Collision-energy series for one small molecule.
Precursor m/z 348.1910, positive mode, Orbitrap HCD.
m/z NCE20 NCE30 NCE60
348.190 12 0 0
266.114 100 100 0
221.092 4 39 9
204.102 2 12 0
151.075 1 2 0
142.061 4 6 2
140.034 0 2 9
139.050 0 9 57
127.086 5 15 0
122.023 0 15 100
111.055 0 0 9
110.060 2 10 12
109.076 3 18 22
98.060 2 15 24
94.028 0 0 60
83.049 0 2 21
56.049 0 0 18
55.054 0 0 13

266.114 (C12H16N3O4+) is most intense at low collision energy but is overtaken by 122.023 (C6H4NO2+) at high collision energy.
Q: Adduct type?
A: [M+H]+
Q: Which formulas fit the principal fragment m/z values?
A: 266.114 C12H16N3O4+, 221.092 C11H13N2O3+, 204.102 C12H14NO2+, 139.050 C6H7N2O2+, 127.086 C6H11N2O+, 122.023 C6H4NO2+, 110.060 C6H8NO+, 109.076 C6H9N2+
Q: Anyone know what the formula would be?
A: C18H25N3O4
Q: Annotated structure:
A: NC(=O)C1(O)CCN(C(=O)c2ccnc(OC3CCCCC3)c2)CC1
